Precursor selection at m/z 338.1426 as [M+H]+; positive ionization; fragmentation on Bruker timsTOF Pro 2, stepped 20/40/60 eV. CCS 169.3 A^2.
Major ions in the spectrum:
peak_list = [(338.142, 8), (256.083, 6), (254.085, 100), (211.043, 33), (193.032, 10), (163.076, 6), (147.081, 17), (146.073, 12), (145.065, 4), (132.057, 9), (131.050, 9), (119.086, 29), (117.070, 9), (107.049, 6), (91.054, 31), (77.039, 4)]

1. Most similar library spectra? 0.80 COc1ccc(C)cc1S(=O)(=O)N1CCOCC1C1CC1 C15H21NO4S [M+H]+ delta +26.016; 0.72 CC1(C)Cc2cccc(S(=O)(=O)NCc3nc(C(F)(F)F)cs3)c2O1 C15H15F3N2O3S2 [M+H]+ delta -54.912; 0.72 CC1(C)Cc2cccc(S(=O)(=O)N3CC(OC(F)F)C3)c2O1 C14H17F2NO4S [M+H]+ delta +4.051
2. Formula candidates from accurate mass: C17H23NO4S (+1.6 ppm), C14H22ClF2N3O2 (-4.6 ppm), C18H24FNS2 (+5.6 ppm), C21H15N5 (+7.6 ppm), C17H20FNO5 (+8.2 ppm); 51 CHNOPSFCl formulas within 10 ppm
3. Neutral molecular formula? C17H23NO4S
4. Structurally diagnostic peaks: 91.054 = benzyl/tropylium, 77.039 = phenyl
5. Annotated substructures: sulfonamide; benzene ring; morpholine
6. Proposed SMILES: C1c2cccc(S(=O)(=O)N3CCOCC34CCC4)c2OC1(C)C
